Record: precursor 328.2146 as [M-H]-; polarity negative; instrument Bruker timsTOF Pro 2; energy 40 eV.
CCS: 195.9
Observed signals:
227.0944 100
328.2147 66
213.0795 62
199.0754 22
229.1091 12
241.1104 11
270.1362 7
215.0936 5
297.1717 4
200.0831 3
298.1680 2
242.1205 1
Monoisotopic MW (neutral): 329.2216. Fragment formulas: 297.1717 C17H21N4O-; 270.1362 C14H16N5O-; 241.1104 C13H13N4O-; 229.1091 C12H13N4O-; 227.0944 C12H11N4O-; 215.0936 C11H11N4O-; 213.0795 C11H9N4O-; 199.0754 C11H9N3O-. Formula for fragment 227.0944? C12H11N4O-. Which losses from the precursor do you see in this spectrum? CH5N (methylamine) to 297.1717. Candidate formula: C18H27N5O. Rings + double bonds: 8. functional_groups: primary amine, aniline nitrogen, pyridine, pyrimidine. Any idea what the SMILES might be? Cc1nc(-c2ccc(N(C)CCC(N)C(C)C)nc2)[nH]c(=O)c1C.
